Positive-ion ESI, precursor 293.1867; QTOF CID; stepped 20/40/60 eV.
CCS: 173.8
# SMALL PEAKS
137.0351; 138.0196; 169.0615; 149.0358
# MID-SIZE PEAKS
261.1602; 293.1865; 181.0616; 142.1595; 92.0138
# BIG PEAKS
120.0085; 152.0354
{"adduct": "[M+H]+", "formula": "C16H24N2O3", "smiles": "COC(=O)c1cc(C(=O)N2CC(C(C)C)C2C(C)C)c[nH]1"}
